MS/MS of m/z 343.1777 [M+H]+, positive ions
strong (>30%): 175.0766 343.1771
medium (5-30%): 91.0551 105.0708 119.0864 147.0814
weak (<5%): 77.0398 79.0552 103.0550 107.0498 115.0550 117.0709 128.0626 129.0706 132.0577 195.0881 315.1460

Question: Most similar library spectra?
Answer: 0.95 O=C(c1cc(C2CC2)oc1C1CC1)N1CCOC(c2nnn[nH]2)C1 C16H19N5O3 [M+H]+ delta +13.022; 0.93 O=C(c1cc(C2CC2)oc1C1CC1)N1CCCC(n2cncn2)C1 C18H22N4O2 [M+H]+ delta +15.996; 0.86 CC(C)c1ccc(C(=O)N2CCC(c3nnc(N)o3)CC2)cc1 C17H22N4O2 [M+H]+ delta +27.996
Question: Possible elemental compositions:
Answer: C15H29ClF2N2S (-1.1 ppm), C15H31FO3S2 (+1.6 ppm), C12H24F2N4O5 (-3.1 ppm), C18H22N4O3 (+3.6 ppm), C18H30O2S2 (+5.0 ppm); 46 CHNOPSFCl formulas within 10 ppm
Question: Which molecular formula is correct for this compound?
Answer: C18H22N4O3
Question: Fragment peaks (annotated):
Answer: 175.0766 C11H11O2+, 147.0814 C10H11O+, 119.0864 C9H11+, 105.0708 C8H9+, 91.0551 C7H7+
Question: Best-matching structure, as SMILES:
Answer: C1(c2oc(C3CC3)cc2C(=O)N2CCOC(c3nncn3C)C2)CC1
Question: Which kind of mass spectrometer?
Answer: Bruker timsTOF Pro 2
Question: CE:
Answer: stepped 20/40/60 eV
Question: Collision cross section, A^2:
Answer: 184.1
